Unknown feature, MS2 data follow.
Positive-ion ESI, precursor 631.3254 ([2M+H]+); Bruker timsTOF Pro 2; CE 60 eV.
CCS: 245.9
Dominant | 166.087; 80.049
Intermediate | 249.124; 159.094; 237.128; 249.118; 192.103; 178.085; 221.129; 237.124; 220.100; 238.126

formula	C17H21N3O3
groups	lactam, methoxy, secondary amine, benzene ring
name	1-(3,5-dimethoxyphenyl)-3-{[(1H-pyrrol-2-yl)methyl]amino}pyrrolidin-2-one
smiles	COc1cc(OC)cc(N2CCC(NCc3ccc[nH]3)C2=O)c1
